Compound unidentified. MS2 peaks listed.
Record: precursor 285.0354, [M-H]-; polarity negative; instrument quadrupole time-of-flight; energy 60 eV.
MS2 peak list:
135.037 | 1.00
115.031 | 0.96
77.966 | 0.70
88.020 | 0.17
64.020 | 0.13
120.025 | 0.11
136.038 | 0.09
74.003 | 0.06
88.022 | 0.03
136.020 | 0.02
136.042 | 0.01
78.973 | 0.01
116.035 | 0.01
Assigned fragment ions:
120.025 C7H3FN-, 77.966 NO2S-
Suggest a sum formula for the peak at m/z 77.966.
NO2S-
Determine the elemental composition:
C11H11FN2O4S
Substructures:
carboxylic acid, nitrile, sulfonamide, benzene ring, aryl fluoride
Predicted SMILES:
CC(CC(=O)O)NS(=O)(=O)c1cccc(F)c1C#N
Identify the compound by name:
(3R)-3-(2-cyano-3-fluorobenzenesulfonamido)butanoic acid
